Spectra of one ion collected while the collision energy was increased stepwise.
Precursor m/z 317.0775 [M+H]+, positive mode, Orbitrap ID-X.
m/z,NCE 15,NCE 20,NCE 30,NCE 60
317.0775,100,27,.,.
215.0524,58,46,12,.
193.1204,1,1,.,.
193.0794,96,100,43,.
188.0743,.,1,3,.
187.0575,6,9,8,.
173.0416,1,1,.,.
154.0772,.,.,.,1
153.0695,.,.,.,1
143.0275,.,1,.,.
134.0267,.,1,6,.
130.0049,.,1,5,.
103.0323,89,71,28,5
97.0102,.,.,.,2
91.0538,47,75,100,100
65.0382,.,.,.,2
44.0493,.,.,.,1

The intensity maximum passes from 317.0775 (C16H17N2OS2+) at low energy to 91.0538 (C7H7+) at high energy.
fragments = 193.0794 C10H13N2S+, 103.0323 C3H7N2S+, 91.0538 C7H7+
formula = C16H16N2OS2
smiles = c1ccsc1CC(=O)N1CCN=C1SCc1ccccc1
